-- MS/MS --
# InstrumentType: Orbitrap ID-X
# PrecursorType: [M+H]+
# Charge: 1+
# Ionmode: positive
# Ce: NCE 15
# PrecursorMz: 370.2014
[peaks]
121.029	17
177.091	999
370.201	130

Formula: C22H27NO4
Name: 4-butoxy-N-[2-(tetrahydro-2-furanylmethoxy)phenyl]benzamide
Smiles: CCCCOc1ccc(C(=O)Nc2ccccc2OCC2CCCO2)cc1
